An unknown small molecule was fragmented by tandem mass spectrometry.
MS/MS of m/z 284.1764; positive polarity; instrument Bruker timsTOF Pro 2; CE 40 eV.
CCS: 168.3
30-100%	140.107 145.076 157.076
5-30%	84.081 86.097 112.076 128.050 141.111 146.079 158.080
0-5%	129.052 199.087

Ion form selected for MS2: [M+H]+. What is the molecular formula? C17H21N3O. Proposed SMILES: O=C(CCNc1ccc2ccccc2n1)N1CCCCC1. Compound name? 1-(piperidin-1-yl)-3-[(quinolin-2-yl)amino]propan-1-one.
